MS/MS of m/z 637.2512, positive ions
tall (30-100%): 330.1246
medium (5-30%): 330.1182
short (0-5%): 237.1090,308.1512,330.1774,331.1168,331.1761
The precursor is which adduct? [2M+Na]+
Elemental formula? C18H17N3O2
Which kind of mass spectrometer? Bruker timsTOF Pro 2
Collision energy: 20/40/60 eV combined
Collision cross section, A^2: 245.4
